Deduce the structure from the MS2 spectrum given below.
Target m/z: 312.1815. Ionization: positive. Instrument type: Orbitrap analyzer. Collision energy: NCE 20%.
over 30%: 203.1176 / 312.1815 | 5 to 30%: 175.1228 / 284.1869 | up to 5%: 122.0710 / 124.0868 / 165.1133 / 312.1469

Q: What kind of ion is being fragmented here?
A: [M+H]+
Q: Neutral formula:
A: C17H21N5O
Q: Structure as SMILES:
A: O=C1CN(Cc2nnc3n2CCC3)CCN1Cc1ccccc1
